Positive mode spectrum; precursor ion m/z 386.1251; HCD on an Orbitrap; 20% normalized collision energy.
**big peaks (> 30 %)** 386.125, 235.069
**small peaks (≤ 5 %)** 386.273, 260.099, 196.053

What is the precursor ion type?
[M+H]+
Formulas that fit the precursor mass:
C20H23Cl2F2N (+0.7 ppm), C16H18F3N5OS (-1.5 ppm), C17H19F3N3O2P (+2.9 ppm); 61 CHNOPSFCl formulas within 5 ppm
Deduce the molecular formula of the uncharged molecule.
C16H18F3N5OS
Give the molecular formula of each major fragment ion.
235.069 C12H9F2N2O+, 196.053 C8H10N3OS+
Please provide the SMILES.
O=C(c1nc(C(F)(F)F)n2c1CCCC2)N1CCN(c2nccs2)CC1
